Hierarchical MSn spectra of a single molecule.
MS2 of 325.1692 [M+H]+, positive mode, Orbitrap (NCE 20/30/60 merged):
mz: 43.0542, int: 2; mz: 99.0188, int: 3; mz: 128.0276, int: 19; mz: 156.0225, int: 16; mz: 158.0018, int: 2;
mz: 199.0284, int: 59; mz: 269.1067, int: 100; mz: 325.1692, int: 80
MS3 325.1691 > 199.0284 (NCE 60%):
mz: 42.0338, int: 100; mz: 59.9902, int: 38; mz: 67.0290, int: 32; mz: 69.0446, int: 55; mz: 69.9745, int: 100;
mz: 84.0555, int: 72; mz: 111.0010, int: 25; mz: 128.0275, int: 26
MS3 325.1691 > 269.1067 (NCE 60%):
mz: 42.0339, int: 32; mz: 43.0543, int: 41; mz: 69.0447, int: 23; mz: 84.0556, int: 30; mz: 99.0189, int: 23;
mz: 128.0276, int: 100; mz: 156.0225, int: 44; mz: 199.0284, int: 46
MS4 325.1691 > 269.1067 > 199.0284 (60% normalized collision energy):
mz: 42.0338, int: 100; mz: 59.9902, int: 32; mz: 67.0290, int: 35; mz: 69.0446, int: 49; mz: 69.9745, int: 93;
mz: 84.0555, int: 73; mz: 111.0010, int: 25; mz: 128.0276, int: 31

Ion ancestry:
C15H25N4O2S+ -(C9H18)-> C6H7N4O2S+
C15H25N4O2S+ -(C4H8)-> C11H17N4O2S+ -(C5H10)-> C6H7N4O2S+
{"formula": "C15H24N4O2S", "smiles": "CCCCCn1c(SC(C)CC)nc2c1c(=O)[nH]c(=O)n2C"}
